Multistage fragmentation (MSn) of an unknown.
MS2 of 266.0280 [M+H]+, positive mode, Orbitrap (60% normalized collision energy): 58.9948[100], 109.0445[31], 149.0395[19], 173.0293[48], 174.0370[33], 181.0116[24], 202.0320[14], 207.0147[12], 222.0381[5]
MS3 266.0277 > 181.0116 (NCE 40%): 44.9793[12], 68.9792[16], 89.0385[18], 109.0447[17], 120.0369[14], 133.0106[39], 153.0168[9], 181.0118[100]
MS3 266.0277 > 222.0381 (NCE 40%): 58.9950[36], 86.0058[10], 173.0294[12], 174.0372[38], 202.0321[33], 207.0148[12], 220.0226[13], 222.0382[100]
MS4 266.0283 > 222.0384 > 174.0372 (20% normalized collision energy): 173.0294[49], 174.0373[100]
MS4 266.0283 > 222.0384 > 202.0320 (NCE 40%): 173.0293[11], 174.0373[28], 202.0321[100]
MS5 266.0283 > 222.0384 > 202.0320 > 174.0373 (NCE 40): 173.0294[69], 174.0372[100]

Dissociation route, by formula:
C12H9FNO3S+ -(CO2)-> C11H9FNOS+ -(CHFO)-> C10H8NS+
C12H9FNO3S+ -(CO2)-> C11H9FNOS+ -(FH)-> C11H8NOS+ -(CO)-> C10H8NS+
{"formula": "C12H8FNO3S", "smiles": "O=C(O)c1cnc(C=Cc2ccc(O)c(F)c2)s1"}
